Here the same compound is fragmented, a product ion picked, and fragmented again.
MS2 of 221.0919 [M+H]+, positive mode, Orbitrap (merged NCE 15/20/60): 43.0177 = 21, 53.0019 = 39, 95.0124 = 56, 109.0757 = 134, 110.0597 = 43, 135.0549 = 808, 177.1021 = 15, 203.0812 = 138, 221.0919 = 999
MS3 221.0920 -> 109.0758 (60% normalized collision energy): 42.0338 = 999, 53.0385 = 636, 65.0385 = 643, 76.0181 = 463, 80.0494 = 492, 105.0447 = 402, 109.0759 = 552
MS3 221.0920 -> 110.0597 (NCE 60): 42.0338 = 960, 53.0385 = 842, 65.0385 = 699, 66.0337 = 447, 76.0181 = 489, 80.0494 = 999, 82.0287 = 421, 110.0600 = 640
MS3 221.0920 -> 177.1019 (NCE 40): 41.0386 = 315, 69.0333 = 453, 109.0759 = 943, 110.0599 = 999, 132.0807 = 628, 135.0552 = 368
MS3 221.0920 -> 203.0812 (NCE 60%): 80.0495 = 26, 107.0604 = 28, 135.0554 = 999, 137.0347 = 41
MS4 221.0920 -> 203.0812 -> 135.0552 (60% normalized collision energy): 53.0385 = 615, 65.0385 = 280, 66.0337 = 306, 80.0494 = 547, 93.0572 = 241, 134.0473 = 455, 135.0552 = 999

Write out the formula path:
C11H13N2O3+ -(C5H4O3)-> C6H9N2+
C11H13N2O3+ -(CO2)-> C10H13N2O+
C11H13N2O3+ -(H2O)-> C11H11N2O2+ -(C4H4O)-> C7H7N2O+
Question: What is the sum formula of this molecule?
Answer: C11H12N2O3
Question: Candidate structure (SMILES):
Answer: Cc1cc(NC(=O)C2(C(=O)O)CC2)ccn1
